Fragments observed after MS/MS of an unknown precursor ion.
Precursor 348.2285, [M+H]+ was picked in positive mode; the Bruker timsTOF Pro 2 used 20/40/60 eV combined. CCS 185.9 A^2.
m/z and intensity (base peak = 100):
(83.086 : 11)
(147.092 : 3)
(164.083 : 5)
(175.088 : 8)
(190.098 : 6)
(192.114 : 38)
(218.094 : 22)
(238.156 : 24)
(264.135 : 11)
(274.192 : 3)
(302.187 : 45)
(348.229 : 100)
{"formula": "C19H29N3O3", "smiles": "CCOC(=O)c1[nH]c(C2CCN(C(=O)C(C)(C)C3CC3)CC2)nc1C"}
